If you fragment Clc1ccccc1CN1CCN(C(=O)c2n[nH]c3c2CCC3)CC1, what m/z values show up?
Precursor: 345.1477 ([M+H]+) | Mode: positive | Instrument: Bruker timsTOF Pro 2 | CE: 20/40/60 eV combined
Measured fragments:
77.0388	7	C6H5+
85.0766	2	C4H9N2+
89.0391	8	C7H5+
90.0465	3	C7H6+
99.0006	3
125.0162	91	C7H6Cl+
134.0723	8
135.0563	100
168.0586	2	C9H11ClN+
178.0986	21
204.1136	11	C11H14N3O+
211.1002	7	C11H16ClN2+
219.1248	7	C11H15N4O+
302.1052	13	C16H17ClN3O+
345.1486	85	C18H22ClN4O+
Collision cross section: 185.8
